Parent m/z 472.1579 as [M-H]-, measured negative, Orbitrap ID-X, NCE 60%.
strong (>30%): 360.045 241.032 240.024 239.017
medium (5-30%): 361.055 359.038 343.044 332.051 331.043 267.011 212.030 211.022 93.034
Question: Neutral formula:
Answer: C28H27NO4S
Question: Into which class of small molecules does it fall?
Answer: Carbonyl compounds
Question: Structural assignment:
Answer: O=C(c1ccc(OCCN2CCCCC2)cc1)c1c(-c2ccc(O)cc2)sc2cc(O)ccc12
Question: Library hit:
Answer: raloxifene
